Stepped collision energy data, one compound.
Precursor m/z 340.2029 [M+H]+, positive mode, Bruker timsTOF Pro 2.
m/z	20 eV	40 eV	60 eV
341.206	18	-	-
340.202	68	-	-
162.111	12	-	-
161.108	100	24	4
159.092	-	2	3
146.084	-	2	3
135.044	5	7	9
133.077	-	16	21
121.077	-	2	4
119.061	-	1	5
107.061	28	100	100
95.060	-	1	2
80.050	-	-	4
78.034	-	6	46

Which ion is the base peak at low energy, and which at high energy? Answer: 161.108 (C10H13N2+) and 107.061 (C6H7N2+), respectively.
fragments: 161.108 C10H13N2+; 133.077 C8H9N2+; 107.061 C6H7N2+; 78.034 C5H4N+
formula: C20H25N3O2
name: N-methyl-2-(4-methylphenoxy)-N-[1-(pyridin-2-yl)piperidin-4-yl]acetamide
smiles: Cc1ccc(OCC(=O)N(C)C2CCN(c3ccccn3)CC2)cc1
